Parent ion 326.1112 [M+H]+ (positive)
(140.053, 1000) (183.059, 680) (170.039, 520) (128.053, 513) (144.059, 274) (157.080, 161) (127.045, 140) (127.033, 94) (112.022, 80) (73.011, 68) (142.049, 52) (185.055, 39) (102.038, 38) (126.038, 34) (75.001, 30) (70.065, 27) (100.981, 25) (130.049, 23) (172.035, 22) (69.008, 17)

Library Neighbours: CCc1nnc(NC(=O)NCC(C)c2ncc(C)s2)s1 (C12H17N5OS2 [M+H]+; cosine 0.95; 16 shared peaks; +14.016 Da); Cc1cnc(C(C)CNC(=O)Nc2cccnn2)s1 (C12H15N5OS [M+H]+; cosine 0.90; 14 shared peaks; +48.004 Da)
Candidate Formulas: C13H19N5OS2 (+2.5 ppm), C11H21FN3O3PS (+4.3 ppm), C12H16ClN7O2 (-4.5 ppm); 59 CHNOPSFCl formulas within 10 ppm
Formula: C13H19N5OS2
Fragments: 183.059 C8H11N2OS+, 170.039 C6H8N3OS+, 157.080 C7H13N2S+, 144.059 C5H10N3S+, 140.053 C7H10NS+, 128.053 C6H10NS+, 127.045 C6H9NS+, 127.033 C5H7N2S+
Smiles: N(C(=O)NCC(C)c1ncc(C)s1)c1nnc(CCC)s1
Instrument: Bruker timsTOF Pro 2
Collision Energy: 40 eV
Ccs: 178.3
